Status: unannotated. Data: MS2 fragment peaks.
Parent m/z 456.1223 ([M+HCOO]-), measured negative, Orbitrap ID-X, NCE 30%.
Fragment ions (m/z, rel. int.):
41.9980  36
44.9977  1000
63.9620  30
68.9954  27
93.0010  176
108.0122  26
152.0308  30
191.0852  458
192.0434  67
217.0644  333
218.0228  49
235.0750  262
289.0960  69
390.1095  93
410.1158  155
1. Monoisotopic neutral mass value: 411.1240
2. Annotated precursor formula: C17H22F4N3O5S-
3. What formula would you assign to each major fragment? 410.1158 C16H20F4N3O3S-; 390.1095 C16H19F3N3O3S-; 191.0852 C7H15N2O2S-; 93.0010 C2H5O2S-; 41.9980 CNO-
4. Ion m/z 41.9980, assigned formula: CNO-
5. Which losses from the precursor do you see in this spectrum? CH2O2 (formic acid from the adduct) to 410.1158
6. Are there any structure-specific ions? 41.9980 = cyanate
7. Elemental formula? C16H21F4N3O3S
8. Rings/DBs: 6
9. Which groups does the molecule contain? sulfonamide; urea; benzene ring; piperidine; trifluoromethyl; aryl fluoride
10. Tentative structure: C1CC(NC(=O)NCc2ccc(F)cc2C(F)(F)F)CCN1S(=O)(=O)CC
